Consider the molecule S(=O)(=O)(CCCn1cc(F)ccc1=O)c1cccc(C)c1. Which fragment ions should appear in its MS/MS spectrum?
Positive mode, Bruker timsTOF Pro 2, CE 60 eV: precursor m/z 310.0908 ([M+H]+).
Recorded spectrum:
Dominant (>30%): m/z 91.0546
Intermediate (5-30%): m/z 98.0405
Minor (<5%): m/z 65.0393, 77.0391, 96.0249, 111.0267, 126.0352, 139.0215
CCS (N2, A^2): 166.6
